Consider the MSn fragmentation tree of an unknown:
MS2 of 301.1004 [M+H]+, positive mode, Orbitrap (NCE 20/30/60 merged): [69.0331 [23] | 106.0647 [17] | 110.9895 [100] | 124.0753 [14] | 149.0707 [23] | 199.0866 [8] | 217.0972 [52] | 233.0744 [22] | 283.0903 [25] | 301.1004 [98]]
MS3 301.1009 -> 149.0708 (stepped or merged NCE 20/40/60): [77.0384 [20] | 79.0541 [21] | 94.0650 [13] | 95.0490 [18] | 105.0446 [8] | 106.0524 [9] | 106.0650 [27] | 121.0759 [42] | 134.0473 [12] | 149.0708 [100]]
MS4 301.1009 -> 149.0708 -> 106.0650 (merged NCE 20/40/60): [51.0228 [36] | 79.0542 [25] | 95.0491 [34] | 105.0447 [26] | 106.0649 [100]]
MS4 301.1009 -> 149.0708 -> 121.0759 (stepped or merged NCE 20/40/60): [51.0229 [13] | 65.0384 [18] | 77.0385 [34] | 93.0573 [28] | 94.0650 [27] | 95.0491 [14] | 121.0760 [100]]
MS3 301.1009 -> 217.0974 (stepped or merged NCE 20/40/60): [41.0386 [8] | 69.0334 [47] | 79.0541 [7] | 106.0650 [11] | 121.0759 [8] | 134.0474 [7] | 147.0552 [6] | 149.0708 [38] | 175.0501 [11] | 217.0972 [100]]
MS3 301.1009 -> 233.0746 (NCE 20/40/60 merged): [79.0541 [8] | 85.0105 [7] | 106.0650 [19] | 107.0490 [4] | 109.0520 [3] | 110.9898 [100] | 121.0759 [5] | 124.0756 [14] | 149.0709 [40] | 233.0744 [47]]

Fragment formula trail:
C16H17N2O2S+ -(C8H8OS)-> C8H9N2O+ -(CHNO)-> C7H8N+
C16H17N2O2S+ -(C8H8OS)-> C8H9N2O+ -(CO)-> C7H9N2+
C16H17N2O2S+ -(C4H4S)-> C12H13N2O2+
C16H17N2O2S+ -(C4H4O)-> C12H13N2OS+
Elemental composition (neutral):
C16H16N2O2S
In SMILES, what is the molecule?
Cc1c(NC(=O)c2cccs2)cccc1NC(=O)C1CC1
